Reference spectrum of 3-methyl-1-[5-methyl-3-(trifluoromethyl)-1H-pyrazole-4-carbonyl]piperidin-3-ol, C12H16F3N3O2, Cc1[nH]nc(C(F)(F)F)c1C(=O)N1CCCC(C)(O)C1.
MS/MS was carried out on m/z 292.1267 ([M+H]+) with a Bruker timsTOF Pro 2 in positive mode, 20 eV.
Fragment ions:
98.097(999) "C6H12N+"
177.027(265) "C6H4F3N2O+"
254.110(173) "C12H14F2N3O+"
274.116(438) "C12H15F3N3O+"
292.128(42) "C12H17F3N3O2+"
Collision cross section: 157.4
